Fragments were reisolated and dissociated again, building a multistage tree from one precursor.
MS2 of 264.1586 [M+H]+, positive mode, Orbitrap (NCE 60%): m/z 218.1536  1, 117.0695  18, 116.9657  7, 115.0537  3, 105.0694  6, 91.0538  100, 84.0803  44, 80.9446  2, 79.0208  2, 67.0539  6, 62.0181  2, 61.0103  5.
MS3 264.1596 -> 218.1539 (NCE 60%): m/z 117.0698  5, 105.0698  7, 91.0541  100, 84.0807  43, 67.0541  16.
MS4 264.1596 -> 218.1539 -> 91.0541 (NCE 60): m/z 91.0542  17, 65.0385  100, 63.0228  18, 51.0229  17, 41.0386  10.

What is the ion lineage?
C15H22NO3+ -(CH2O2)-> C14H20NO+ -(C7H13NO)-> C7H7+
- Provide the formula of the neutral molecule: C15H21NO3
- 2D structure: O=C(O)C1(NC(CO)Cc2ccccc2)CCCC1
